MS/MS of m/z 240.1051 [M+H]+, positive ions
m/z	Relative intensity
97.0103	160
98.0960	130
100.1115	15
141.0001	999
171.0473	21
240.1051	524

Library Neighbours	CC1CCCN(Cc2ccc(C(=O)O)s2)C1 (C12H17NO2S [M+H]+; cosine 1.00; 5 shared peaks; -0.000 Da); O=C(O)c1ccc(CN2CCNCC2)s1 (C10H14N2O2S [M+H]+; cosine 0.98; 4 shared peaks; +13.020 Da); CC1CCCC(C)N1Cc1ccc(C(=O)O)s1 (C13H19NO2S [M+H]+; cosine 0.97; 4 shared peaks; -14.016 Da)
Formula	C12H17NO2S
Smiles	CC1CCCCN1Cc1ccc(C(=O)O)s1
Name	5-[(2-methylpiperidin-1-yl)methyl]thiophene-2-carboxylic acid
Instrument	Orbitrap ID-X
Collision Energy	NCE 20
